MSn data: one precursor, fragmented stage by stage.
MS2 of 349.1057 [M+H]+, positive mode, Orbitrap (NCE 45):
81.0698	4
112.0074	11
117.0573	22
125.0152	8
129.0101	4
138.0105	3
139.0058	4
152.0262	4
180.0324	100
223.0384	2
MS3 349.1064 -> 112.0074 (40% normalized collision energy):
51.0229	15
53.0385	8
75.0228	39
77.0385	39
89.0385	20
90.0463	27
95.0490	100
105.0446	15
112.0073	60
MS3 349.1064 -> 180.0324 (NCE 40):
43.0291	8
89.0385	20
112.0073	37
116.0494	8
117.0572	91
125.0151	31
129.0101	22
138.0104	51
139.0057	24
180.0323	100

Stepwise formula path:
C16H18ClN4O3+ -(C10H13N4O3)-> C6H5Cl+
C16H18ClN4O3+ -(C8H11NO3)-> C8H7ClN3+
{"formula": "C16H17ClN4O3", "smiles": "O=C(NC1CCC(C(=O)O)CC1)c1cnnn1-c1ccccc1Cl"}
